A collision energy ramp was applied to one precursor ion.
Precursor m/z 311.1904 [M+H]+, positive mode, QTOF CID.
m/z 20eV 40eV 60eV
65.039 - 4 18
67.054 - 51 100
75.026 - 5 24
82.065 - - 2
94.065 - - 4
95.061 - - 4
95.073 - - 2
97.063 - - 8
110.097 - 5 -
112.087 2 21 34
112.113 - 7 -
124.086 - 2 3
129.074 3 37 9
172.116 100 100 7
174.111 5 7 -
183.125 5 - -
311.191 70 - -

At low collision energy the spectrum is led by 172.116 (C9H18NS+); at high energy, 67.054 (C5H7+) takes over.
{"formula": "C15H26N4OS", "smiles": "CCSC1CCC(N(C)CC(=O)Nc2cc(C)nn2C)C1"}
